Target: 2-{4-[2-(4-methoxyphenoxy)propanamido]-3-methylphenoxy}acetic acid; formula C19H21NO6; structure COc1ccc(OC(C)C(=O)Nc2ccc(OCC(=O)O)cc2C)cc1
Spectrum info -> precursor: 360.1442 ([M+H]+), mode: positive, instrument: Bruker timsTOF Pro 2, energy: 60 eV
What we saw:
77.0391,40 91.0548,49 93.0578,81 105.0702,26 117.0596,78 121.0549,43 122.0604,100 132.0448,46 132.0812,52 134.0612,32 149.0838,29 180.0659,61
